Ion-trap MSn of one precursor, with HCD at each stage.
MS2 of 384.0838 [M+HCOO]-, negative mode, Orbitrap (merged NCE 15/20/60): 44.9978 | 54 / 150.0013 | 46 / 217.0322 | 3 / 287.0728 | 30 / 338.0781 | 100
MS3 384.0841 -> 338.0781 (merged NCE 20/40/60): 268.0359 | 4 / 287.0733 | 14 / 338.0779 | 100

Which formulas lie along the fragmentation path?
C16H16F2N3O4S- -(CH2O2)-> C15H14F2N3O2S-
{"formula": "C15H15F2N3O2S", "smiles": "O=C(Nc1ccc(SC(F)F)cc1)c1cc2n(n1)CCCC2O"}
